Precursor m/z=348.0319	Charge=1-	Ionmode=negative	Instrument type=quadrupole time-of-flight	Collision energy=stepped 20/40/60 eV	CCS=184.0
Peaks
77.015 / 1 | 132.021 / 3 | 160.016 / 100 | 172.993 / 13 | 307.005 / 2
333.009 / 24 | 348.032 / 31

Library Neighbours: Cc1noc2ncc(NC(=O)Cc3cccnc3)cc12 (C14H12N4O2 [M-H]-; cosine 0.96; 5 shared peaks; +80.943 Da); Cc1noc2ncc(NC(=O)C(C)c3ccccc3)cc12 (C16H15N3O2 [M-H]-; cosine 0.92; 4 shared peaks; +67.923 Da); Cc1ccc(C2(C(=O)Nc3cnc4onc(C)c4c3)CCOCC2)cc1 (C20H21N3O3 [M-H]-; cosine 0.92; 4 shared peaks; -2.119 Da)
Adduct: [M-H]-
Formula: C16H13Cl2N3O2
Fragments: 333.009 C15H9Cl2N3O2-; 172.993 C8H7Cl2-; 160.016 C7H2N3O2-
Smiles: c1(Cl)cc(C(C)C(=O)Nc2cnc3onc(C)c3c2)ccc1Cl
